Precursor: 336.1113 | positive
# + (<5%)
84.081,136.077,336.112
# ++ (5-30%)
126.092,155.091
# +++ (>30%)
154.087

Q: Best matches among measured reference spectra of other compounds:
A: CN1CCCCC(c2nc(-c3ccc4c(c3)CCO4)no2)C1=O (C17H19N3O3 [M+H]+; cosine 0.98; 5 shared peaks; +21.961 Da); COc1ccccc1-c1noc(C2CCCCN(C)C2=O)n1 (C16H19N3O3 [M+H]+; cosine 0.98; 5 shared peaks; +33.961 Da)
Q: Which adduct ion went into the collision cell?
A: [M+H]+
Q: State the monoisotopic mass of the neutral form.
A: 335.1037
Q: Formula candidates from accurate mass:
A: C15H10FN9 (-0.9 ppm), C16H18ClN3O3 (+1.1 ppm), C8H22ClN5O5S (+3.0 ppm), C8H16F3N5O6 (-3.7 ppm); 72 CHNOPSFCl formulas within 10 ppm
Q: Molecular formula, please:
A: C16H18ClN3O3
Q: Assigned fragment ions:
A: 126.092 C7H12NO+, 84.081 C5H10N+
Q: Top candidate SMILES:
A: COc1cc(Cl)ccc1-c1noc(C2CCCCN(C)C2=O)n1
Q: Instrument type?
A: Bruker timsTOF Pro 2
Q: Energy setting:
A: 20 eV
Q: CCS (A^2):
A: 175.8
